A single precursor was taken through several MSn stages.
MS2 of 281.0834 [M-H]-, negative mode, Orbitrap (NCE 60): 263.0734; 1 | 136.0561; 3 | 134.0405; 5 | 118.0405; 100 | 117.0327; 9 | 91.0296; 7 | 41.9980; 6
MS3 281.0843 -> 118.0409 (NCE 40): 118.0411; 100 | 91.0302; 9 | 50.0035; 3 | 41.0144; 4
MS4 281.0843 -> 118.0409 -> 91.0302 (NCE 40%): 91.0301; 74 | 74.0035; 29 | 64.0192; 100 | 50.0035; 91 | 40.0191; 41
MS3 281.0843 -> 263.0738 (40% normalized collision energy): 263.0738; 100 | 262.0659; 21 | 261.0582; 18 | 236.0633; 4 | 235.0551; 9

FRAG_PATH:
C15H10FN4O- -(C9H6FNO)-> C6H4N3- -(CHN)-> C5H3N2-
C15H10FN4O- -(H2O)-> C15H8FN4-
formula	C15H11FN4O
smiles	O=C(c1ccnc2nc[nH]c12)N1CCc2ccc(F)cc21
name	6-fluoro-1-{3H-imidazo[4,5-b]pyridine-7-carbonyl}-2,3-dihydro-1H-indole
